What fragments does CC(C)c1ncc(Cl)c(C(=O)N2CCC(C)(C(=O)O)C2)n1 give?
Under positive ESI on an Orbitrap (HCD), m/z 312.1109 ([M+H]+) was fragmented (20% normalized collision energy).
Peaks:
LARGE (>30%): [266.1058 [C13H17ClN3O+], 312.1116 [C14H19ClN3O3+]]
MEDIUM (5-30%): [155.0372 [C7H8ClN2+], 214.0979 [C12H12N3O+]]
SMALL (<5%): [201.0427, 218.0728]
